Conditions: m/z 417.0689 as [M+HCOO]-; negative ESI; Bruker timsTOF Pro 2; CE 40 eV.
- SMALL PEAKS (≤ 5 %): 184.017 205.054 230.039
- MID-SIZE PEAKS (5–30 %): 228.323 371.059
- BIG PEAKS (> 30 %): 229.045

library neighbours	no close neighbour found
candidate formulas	C17H16N4O2S2 (-2.1 ppm), C19H17ClN2O2S (+2.1 ppm), C8H19ClF2N4O6S (+6.7 ppm); 164 CHNOPSFCl formulas within 10 ppm
formula	C19H17ClN2O2S
fragments	229.045 C12H9N2OS-; 184.017 C8H7ClNO2-
name	3-chloro-5-methoxy-N-[2-(2-phenyl-1,3-thiazol-4-yl)ethyl]benzamide
smiles	COc1cc(Cl)cc(C(=O)NCCc2csc(-c3ccccc3)n2)c1
